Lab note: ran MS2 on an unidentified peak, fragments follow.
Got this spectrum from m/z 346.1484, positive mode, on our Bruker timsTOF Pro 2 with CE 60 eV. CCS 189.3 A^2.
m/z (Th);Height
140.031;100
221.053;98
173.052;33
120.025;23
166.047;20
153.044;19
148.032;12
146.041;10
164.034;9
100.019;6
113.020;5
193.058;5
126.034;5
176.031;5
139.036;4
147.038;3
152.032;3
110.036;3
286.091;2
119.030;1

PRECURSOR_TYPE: [M+H]+. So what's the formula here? C17H17F2N5O. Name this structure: 1-(2,6-difluorophenyl)-4-methyl-N-[1-(propan-2-yl)-1H-pyrazol-4-yl]-1H-pyrazole-3-carboxamide. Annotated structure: c1(-n2cc(C)c(C(=O)Nc3cnn(C(C)C)c3)n2)c(F)cccc1F.
